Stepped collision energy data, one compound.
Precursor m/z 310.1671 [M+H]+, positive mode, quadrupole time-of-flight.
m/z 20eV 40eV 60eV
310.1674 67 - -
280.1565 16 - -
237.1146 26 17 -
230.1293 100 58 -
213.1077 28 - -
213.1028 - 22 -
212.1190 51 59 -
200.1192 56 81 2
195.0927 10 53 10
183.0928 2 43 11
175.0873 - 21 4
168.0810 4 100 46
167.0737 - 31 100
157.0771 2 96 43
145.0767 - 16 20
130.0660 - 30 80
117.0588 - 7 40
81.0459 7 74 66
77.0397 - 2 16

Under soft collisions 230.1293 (C13H16N3O+) leads; under hard collisions 167.0737 (C12H9N+) leads.
FRAGMENTS: 280.1565 C16H18N5+, 230.1293 C13H16N3O+, 213.1028 C13H13N2O+, 212.1190 C13H14N3+, 200.1192 C12H14N3+, 195.0927 C13H11N2+, 183.0928 C12H11N2+, 175.0873 C10H11N2O+
FORMULA: C17H19N5O
SMILES: c1ccccc1-n1nccc1C1OCCC1NCc1ncc[nH]1
